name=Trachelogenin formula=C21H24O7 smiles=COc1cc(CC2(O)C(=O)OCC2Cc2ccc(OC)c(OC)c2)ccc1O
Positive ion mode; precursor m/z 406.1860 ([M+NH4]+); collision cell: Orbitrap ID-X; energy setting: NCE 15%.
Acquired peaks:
- Small peaks: 353.1369
- Mid-size peaks: 137.0595	203.1063	325.1431	389.1586	406.1863
- Big peaks: 151.0751	247.0963	343.1532	371.1480
